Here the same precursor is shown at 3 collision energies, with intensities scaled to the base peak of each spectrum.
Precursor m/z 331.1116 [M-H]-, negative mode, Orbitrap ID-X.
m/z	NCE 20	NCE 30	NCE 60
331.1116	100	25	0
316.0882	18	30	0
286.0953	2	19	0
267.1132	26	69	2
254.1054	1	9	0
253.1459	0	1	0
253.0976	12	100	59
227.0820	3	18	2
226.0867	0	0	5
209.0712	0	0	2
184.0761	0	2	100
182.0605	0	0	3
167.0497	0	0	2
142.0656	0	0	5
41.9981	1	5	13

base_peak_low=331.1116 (C17H19N2O3S-); base_peak_high=184.0761 (C12H10NO-)
Fragmentation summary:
316.0882 C16H16N2O3S-, 267.1132 C16H15N2O2-, 253.0976 C15H13N2O2-, 227.0820 C13H11N2O2-, 184.0761 C12H10NO-, 41.9981 CNO-
Identify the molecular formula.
C17H20N2O3S
Structure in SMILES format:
Cc1[nH]c(=O)c(C(=O)NC(C)C[S+](C)[O-])cc1-c1ccccc1
Which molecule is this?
N-(1-methanesulfinylpropan-2-yl)-6-methyl-2-oxo-5-phenyl-1,2-dihydropyridine-3-carboxamide
